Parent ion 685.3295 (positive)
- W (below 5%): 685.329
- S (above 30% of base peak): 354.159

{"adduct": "[2M+Na]+", "formula": "C18H22FN3O2", "instrument": "Bruker timsTOF Pro 2", "collision_energy": "20/40/60 eV combined", "ccs": "255.7"}
